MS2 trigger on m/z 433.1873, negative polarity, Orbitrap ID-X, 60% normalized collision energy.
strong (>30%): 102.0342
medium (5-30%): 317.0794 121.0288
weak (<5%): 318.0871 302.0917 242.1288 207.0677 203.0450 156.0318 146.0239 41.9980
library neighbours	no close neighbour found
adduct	[M-H]-
candidate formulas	C11H31ClN10O4S (+1.6 ppm), C24H26N4O4 (-1.9 ppm), C20H22N10O2 (+4.3 ppm), C19H35ClF3O3P (-4.3 ppm); 80 CHNOPSFCl formulas within 5 ppm
formula	C24H26N4O4
precursor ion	C24H25N4O4-
fragments	302.0917 C18H12N3O2-; 156.0318 C9H4N2O-; 146.0239 C8H4NO2-; 121.0288 C7H5O2-; 102.0342 C7H4N-
smiles	COC(=O)c1ccc(C(=O)NCc2nn(CCN3CCCC3)c(=O)c3ccccc23)cc1
